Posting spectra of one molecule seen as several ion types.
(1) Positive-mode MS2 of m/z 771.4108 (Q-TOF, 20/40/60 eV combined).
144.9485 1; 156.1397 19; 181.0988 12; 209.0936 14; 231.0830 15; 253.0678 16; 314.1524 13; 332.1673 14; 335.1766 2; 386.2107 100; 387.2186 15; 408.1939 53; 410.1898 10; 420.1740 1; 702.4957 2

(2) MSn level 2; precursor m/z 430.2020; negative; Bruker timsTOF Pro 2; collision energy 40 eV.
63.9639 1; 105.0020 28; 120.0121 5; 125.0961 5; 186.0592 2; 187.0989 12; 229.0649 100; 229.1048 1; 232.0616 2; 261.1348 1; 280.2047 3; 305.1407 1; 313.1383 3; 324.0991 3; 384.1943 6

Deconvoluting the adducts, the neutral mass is 385.2018 from 771.4108 as [2M+H]+, 385.2038 from 430.2020 as [M+HCOO]-.
{"formula": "C18H31N3O4S", "fragments": "from the [M+HCOO]- precursor, 384.1943 C18H30N3O4S-, 229.0649 C9H13N2O3S-, 125.0961 C8H13O-, 120.0121 C3H6NO2S-, 105.0020 C3H5O2S-", "smiles": "O=C(NC1CCCN(S(=O)(=O)C2CC2)C1)N1CCCC(OC2CCC2)C1", "name": "3-cyclobutoxy-N-[(3R)-1-(cyclopropanesulfonyl)piperidin-3-yl]piperidine-1-carboxamide"}
